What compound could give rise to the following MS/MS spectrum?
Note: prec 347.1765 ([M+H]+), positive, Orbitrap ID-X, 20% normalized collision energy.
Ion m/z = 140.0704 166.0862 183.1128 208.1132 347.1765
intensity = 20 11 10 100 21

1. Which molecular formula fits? C19H23FN2O3
2. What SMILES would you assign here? COc1cc(C)n(CCNC(=O)CCc2ccc(F)c(C)c2)c(=O)c1
